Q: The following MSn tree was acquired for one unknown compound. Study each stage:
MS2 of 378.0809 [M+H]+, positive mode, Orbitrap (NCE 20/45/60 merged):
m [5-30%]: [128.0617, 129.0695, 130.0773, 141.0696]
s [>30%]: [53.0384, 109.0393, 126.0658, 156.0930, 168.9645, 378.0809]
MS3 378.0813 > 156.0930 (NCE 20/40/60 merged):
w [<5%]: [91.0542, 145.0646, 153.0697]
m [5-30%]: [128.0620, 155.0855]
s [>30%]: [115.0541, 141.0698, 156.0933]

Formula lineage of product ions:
C17H21BrN3O2+ -(C5H9BrN3O2)-> C12H12+
What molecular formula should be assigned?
C17H20BrN3O2
Proposed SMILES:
Brc1cccc(C2(CNc3nnc(C4CC4)o3)CCOCC2)c1
